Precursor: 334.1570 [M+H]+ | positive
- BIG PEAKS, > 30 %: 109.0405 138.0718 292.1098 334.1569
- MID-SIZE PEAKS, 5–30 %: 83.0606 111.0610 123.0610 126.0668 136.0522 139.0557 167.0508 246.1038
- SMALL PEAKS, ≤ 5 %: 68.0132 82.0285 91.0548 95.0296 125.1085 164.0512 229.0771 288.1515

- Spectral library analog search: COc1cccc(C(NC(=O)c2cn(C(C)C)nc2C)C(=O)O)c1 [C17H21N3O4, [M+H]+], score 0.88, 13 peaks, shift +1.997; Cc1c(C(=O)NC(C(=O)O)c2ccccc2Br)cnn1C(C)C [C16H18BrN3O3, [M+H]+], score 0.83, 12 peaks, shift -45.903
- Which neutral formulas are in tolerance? C11H26Cl2FN5O (-0.4 ppm), C17H20FN3O3 (+2.6 ppm), C16H25ClFNO3 (-2.9 ppm); 49 CHNOPSFCl formulas within 10 ppm
- Which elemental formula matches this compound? C17H20FN3O3
- Which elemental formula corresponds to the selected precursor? C17H21FN3O3+
- Peak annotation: 292.1098 C14H15FN3O3+; 139.0557 C8H8FO+; 138.0718 C8H9FN+; 111.0610 C7H8F+; 83.0606 C4H7N2+
- Diagnostic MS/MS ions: 91.0548 = benzyl/tropylium
- Structure, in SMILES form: Cc1cc(C(NC(=O)c2cn(C(C)C)nc2C)C(=O)O)ccc1F
- MS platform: Bruker timsTOF Pro 2
- Which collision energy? 20/40/60 eV combined
- Collision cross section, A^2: 189.9
